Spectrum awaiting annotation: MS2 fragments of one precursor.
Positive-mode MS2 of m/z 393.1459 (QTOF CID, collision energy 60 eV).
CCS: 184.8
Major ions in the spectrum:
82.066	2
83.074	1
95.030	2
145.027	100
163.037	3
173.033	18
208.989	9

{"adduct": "[M+H]+", "neutral_mass": "392.1381", "formula": "C17H23F3N2O3S", "rdbe": "6", "smiles": "CC1CN(C2CCN(S(=O)(=O)c3cccc(C(F)(F)F)c3)CC2)CCO1", "name": "2-methyl-4-{1-[3-(trifluoromethyl)benzenesulfonyl]piperidin-4-yl}morpholine"}
